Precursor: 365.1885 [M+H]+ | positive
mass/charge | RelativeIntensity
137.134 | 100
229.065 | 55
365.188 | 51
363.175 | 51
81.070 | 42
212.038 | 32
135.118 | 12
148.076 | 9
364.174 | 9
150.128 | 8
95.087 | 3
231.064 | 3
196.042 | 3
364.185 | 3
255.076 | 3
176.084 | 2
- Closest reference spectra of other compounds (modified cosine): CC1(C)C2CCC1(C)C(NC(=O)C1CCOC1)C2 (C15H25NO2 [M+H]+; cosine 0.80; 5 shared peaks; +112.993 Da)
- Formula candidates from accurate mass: C19H28N2O3S (-2.3 ppm), C17H22F2N6O (-3.0 ppm), C11H27ClF2N6O3 (+3.0 ppm), C17H27F3N2OS (+4.4 ppm), C16H27ClF2N4O (-8.0 ppm); 60 CHNOPSFCl formulas within 10 ppm
- Which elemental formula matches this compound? C19H28N2O3S
- Precursor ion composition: C19H29N2O3S+
- Major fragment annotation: 212.038 C9H10NO3S+, 150.128 C10H16N+, 148.076 C9H10NO+, 137.134 C10H17+, 135.118 C10H15+, 95.087 C7H11+, 81.070 C6H9+
- What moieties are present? amide; sulfonamide; benzene ring
- Please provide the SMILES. CC(=O)Nc1cc(S(=O)(=O)NC2C3(C)CCC(C3)C2(C)C)ccc1C
- Which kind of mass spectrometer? Bruker timsTOF Pro 2
- Energy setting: 20 eV
- CCS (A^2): 198.1
